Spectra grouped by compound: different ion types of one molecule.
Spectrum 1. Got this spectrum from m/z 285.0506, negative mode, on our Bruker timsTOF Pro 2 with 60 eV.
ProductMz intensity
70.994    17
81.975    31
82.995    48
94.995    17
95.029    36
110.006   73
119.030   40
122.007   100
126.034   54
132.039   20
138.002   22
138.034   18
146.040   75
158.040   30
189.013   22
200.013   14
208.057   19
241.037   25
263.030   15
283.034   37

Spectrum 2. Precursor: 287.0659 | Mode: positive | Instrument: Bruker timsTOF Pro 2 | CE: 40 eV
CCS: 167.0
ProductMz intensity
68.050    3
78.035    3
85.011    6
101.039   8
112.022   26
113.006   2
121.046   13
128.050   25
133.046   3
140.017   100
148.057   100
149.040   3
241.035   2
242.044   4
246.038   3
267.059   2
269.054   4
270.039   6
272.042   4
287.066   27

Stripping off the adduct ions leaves 286.0579 from 285.0506 as [M-H]-, 286.0586 from 287.0659 as [M+H]+.
Question: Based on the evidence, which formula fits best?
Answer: C15H11FN2OS
Question: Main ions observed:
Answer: from the [M+H]+ precursor, 272.042 C14H9FN2OS+, 270.039 C15H9FNOS+, 269.054 C15H10FN2S+, 121.046 C8H6F+
Question: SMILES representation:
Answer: c1ccc(F)cc1C=Cc1nc(=O)c2c(C)csc2[nH]1
